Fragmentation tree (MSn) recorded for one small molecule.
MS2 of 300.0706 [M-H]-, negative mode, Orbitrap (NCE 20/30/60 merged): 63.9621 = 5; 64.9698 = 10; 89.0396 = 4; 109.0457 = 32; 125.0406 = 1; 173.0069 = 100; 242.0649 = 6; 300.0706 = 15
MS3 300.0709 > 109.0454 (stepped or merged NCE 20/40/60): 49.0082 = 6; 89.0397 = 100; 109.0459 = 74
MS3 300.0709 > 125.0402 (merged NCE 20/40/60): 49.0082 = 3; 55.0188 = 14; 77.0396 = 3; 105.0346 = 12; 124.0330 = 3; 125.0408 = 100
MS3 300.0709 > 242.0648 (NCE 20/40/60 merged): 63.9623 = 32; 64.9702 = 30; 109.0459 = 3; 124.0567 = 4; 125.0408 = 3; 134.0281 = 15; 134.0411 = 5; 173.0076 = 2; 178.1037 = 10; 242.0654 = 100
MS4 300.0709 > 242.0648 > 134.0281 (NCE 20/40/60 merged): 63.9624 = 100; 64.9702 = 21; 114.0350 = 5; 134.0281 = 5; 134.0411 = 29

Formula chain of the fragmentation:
C13H15FNO4S- -(C6H9NO4S)-> C7H6F-
C13H15FNO4S- -(C2H2O2)-> C11H13FNO2S- -(C7H5F)-> C4H8NO2S-
1. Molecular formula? C13H16FNO4S
2. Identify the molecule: 2-[N-(cyclopropylmethyl)-5-fluoro-2-methylbenzenesulfonamido]acetic acid
3. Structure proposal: c1(S(=O)(=O)N(CC(=O)O)CC2CC2)cc(F)ccc1C
